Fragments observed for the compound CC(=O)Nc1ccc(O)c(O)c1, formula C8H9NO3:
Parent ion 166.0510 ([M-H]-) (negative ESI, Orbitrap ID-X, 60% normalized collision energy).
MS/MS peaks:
[40.0189, 0.138] [41.0029, 0.057] [41.9981, 0.143] [52.0189, 0.029] [58.0294, 0.025]
[69.0343, 0.023] [78.0344, 0.116] [82.0295, 0.036] [94.0294, 0.195] [96.0451, 0.045]
[106.0294, 0.056] [108.0213, 0.081] [122.0243, 0.636] [123.0321, 1.000] [124.0399, 0.329]
[134.0243, 0.132] [150.0193, 0.027]
